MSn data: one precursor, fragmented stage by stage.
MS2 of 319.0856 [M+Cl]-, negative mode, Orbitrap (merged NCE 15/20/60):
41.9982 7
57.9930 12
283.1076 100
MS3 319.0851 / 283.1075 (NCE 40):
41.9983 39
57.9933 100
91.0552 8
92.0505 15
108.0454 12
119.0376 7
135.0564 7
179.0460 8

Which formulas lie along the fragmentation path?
C16H16ClN2O3-, minus ClH gives C16H15N2O3-
1. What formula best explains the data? C16H16N2O3
2. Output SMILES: c1(C(=O)NCCc2ccccc2)cccc(C(=O)NO)c1
